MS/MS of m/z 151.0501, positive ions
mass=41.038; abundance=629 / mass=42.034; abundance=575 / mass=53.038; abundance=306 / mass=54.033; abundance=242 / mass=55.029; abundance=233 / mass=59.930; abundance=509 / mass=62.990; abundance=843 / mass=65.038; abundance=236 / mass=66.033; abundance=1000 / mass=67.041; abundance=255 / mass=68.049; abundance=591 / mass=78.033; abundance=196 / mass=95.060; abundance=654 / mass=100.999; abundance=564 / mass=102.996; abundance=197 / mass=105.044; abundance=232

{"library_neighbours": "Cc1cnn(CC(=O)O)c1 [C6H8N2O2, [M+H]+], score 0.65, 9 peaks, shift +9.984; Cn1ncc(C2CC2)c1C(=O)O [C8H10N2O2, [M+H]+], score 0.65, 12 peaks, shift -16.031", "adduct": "[M+H-H2O]+", "formula": "C7H8N2O3", "precursor_ion": "C7H7N2O2+", "smiles": "Cc1ccc(=O)n(CC(=O)O)n1", "instrument": "Orbitrap ID-X", "collision_energy": "60% (normalized)"}
